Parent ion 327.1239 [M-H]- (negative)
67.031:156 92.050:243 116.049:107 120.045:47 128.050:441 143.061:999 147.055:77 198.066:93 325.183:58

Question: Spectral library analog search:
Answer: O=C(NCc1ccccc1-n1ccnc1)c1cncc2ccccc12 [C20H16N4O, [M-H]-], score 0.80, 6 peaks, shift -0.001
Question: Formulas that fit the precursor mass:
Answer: C10H14F2N10O (-2.5 ppm), C13H21N4O4P (+3.5 ppm), C20H16N4O (-3.8 ppm), C12H25FN2O3S2 (+6.4 ppm); 57 CHNOPSFCl formulas within 10 ppm
Question: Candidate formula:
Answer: C20H16N4O
Question: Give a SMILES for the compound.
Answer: O=C(NCc1ccccc1-n1ccnc1)c1cccc2ncccc12
Question: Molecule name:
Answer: N-{[2-(1H-imidazol-1-yl)phenyl]methyl}quinoline-5-carboxamide
Question: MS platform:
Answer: Bruker timsTOF Pro 2
Question: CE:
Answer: 40 eV
Question: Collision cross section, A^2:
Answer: 181.1
